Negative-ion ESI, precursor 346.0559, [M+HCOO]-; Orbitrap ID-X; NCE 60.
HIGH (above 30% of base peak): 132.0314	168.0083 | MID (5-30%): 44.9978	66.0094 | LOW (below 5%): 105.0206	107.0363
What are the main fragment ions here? 168.0083 C5H3ClN5-; 132.0314 C5H2N5-
Molecular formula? C10H12ClN5O4
Anyone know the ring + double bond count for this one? 7
Top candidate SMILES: Nc1nc(Cl)nc2c1ncn2C1OC(CO)C(O)C1O
Best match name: 2-Chloroadenosine
